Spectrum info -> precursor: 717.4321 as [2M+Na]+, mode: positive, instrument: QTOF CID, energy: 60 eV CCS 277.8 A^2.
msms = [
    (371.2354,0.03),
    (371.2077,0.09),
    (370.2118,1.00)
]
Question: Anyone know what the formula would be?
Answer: C19H29N3O3
